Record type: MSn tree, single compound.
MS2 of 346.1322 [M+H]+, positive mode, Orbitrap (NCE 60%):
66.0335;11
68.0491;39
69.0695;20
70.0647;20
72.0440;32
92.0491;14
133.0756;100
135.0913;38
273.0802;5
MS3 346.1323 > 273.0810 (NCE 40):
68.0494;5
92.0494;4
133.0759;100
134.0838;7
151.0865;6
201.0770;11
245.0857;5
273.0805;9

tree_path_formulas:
C16H20N5O2S+ -(C3H7NO)-> C13H13N4OS+
Formula	C16H19N5O2S
Smiles	Cc1cc(C(=O)Nc2nc(C)c(C(=O)N(C)C)s2)nc(C2CC2)n1
